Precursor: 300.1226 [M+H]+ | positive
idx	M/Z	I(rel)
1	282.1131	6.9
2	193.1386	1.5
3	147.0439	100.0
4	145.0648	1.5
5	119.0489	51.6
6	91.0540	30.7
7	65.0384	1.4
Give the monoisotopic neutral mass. 299.1158
Identify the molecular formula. C17H17NO4
Do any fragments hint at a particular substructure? 147.0439 = coumaroyl acylium; 91.0540 = benzyl/tropylium
Likely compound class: Cinnamic acids and derivatives / Hydroxycinnamic acids and derivatives
Annotated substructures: amide, phenol, alcohol, benzene ring
Structure, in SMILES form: O=C(C=Cc1ccc(O)cc1)NCC(O)c1ccc(O)cc1
Which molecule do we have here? N-trans-p-Coumaroyloctopamine
Dominant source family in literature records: Solanaceae
MS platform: Orbitrap ID-X
Collision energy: merged NCE 20/30/60
